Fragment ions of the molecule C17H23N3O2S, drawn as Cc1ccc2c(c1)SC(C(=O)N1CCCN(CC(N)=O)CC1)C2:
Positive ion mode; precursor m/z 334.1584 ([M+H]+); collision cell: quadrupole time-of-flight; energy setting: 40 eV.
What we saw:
{peak_mz:246.095 intensity:39 ann:C14H16NOS+, peak_mz:234.097 intensity:8 ann:C13H16NOS+, peak_mz:158.129 intensity:14 ann:C7H16N3O+, peak_mz:149.042 intensity:100 ann:C9H9S+, peak_mz:134.019 intensity:11 ann:C8H6S+, peak_mz:113.108 intensity:29 ann:C6H13N2+, peak_mz:105.070 intensity:6 ann:C8H9+, peak_mz:98.060 intensity:7 ann:C5H8NO+}
CCS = 174.2
